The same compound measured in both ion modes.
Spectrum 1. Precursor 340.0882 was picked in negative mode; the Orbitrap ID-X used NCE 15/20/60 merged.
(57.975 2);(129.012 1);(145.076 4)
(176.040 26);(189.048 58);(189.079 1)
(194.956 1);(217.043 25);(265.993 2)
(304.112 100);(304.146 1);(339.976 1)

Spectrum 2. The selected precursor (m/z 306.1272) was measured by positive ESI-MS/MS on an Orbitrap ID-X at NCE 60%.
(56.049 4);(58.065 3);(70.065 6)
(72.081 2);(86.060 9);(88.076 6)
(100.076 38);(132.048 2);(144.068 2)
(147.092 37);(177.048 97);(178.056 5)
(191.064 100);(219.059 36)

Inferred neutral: 305.1188 from 340.0882 as [M+Cl]-, 305.1199 from 306.1272 as [M+H]+
formula	C15H19N3O2S
fragments	from the [M+Cl]- precursor, 304.112 C15H18N3O2S-, 145.076 C9H9N2-
smiles	Cc1ccc2[nH]c(SCC(=O)N3CCOCC3)nc2c1C
